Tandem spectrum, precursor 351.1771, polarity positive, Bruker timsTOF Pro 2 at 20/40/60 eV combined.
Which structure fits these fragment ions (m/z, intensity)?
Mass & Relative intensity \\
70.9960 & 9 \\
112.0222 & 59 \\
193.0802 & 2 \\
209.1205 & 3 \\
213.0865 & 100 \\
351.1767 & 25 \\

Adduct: [M+H]+
Formula: C16H23FN6S
Rdbe: 8
Smiles: Cc1nc(CN2CC(F)CC2CN(C)Cc2nccc(N)n2)cs1
